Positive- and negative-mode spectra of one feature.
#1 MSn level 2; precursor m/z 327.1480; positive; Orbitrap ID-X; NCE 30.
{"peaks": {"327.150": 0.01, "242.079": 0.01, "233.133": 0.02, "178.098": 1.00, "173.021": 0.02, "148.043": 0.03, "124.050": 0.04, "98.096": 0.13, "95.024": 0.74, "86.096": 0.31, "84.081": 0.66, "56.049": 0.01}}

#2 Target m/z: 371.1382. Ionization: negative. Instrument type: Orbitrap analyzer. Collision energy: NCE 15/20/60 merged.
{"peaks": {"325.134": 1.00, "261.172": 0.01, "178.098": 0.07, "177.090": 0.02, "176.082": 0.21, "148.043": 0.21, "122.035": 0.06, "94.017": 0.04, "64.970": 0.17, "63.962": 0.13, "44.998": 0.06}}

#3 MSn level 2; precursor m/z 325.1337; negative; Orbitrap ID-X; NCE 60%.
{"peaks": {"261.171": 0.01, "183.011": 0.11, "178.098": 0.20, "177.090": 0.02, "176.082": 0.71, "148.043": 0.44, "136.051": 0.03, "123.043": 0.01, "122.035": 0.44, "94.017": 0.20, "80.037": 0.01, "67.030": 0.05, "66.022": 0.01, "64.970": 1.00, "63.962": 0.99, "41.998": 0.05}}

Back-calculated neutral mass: 326.1407 from 327.1480 as [M+H]+; 326.1400 from 371.1382 as [M+HCOO]-; 326.1410 from 325.1337 as [M-H]-.
- Anyone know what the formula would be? C14H22N4O3S
- What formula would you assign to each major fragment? from the [M+HCOO]- precursor, 325.134 C14H21N4O3S-, 176.082 C9H10N3O-, 148.043 C5H10NO2S-, 64.970 HO2S-, 63.962 O2S-
- Deduced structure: O=C(c1cn[nH]c1)N1CCC(S(=O)(=O)N2CCCCC2)CC1
